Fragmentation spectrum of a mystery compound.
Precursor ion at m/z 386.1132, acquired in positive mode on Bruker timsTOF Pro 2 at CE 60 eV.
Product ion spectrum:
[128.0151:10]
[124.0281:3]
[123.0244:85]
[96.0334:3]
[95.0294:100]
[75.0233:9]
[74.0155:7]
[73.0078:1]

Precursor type [M+H]+; M(neutral) = 386.1132 - 1.0073 = 385.1059 Da.
Accurate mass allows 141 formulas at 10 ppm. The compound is C17H15F4N3O3 (+2.5 ppm, 10 rings plus double bonds).
Major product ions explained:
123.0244 C7H4FO+, loss of C10H12F3N3O2
95.0294 C6H4F+, loss of C11H12F3N3O3
75.0233 C6H3+, loss of C11H13F4N3O3
Annotated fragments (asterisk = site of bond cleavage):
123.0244 *C(=O)c1ccc(F)cc1
95.0294 *c1ccc(F)cc1
75.0233 *c1ccc(*)cc1
Compound: C(F)(F)(F)c1onc(C)c1C(=O)N1CCN(C(=O)c2ccc(F)cc2)CC1; Formula: C17H15F4N3O3
